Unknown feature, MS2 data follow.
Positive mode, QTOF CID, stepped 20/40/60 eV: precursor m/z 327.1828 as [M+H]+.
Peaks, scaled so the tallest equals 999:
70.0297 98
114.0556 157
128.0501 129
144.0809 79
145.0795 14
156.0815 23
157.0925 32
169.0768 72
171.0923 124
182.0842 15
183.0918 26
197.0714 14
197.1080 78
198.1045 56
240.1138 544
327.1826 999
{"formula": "C18H22N4O2", "groups": "aniline nitrogen, urea, benzene ring, pyridine, piperazine, morpholine", "smiles": "C1CN(c2ccc3ccccc3n2)CCN1C(=O)N1CCOCC1"}
